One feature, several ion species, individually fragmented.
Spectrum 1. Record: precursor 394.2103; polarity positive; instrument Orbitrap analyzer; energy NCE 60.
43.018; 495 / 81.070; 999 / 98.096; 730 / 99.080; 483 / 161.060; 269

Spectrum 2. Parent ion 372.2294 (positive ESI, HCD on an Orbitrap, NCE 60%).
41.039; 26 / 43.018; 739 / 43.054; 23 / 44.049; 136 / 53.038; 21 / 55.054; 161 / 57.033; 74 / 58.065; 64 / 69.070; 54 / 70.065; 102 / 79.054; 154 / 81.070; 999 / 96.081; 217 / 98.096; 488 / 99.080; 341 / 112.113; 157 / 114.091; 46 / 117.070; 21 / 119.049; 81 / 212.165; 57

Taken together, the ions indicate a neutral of 371.2211 from 394.2103 as [M+Na]+, 371.2221 from 372.2294 as [M+H]+.
Formula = C21H29N3O3
Fragments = from the [M+Na]+ precursor, 99.080 C6H11O+; 98.096 C6H12N+; 81.070 C6H9+; 43.018 C2H3O+
Smiles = Cc1ccc(-c2nnc(CN3CCC(OCC4CCCCO4)CC3)o2)cc1
